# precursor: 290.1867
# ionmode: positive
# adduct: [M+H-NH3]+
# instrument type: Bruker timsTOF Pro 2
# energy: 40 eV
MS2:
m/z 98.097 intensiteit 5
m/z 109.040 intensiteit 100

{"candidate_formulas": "C16H26N4O2 (+1.3 ppm), C13H27FN4O3 (-2.4 ppm), C11H27ClN8 (+4.1 ppm), C14H25F3N4 (+9.3 ppm); 11 CHNOPSFCl formulas within 10 ppm", "formula": "C16H26N4O2", "name": "2-[1-(1-tert-butyl-5-methyl-1H-pyrazol-4-yl)-N-cyclopentylformamido]acetamide", "smiles": "Cc1c(C(=O)N(CC(N)=O)C2CCCC2)cnn1C(C)(C)C"}
